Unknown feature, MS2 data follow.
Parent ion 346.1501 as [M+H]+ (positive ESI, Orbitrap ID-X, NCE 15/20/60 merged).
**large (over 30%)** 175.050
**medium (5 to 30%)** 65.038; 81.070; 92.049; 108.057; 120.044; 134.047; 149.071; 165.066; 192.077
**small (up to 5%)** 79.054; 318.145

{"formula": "C16H19N5O4", "smiles": "COc1ccc(C(=O)NC2CCC(C(=O)O)CC2)cc1-n1cnnn1"}
